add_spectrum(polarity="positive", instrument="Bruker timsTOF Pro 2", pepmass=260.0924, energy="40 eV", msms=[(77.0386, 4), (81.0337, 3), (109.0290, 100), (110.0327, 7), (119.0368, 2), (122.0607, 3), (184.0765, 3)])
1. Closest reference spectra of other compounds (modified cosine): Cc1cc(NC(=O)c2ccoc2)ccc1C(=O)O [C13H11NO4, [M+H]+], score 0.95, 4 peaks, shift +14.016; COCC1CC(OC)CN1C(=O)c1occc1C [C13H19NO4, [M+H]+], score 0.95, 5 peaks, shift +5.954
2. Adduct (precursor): [M+H]+
3. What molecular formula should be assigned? C14H13NO4
4. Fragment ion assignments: 122.0607 C7H8NO+; 109.0290 C6H5O2+; 81.0337 C5H5O+; 77.0386 C6H5+
5. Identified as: methyl 4-(3-methylfuran-2-amido)benzoate
6. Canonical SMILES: COC(=O)c1ccc(NC(=O)c2occc2C)cc1
